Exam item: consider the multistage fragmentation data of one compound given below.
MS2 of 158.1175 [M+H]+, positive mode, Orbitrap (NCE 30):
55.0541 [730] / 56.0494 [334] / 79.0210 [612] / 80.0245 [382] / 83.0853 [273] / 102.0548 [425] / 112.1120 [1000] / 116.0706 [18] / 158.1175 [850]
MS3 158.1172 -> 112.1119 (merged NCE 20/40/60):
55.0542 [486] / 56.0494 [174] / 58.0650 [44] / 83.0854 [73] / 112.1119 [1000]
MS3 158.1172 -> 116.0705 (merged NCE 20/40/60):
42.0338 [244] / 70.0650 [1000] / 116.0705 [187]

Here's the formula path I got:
C8H16NO2+ -(CH2O2)-> C7H14N+
C8H16NO2+ -(C3H6)-> C5H10NO2+
Chemical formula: C8H15NO2. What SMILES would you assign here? CC1CCC(C)N1CC(=O)O.
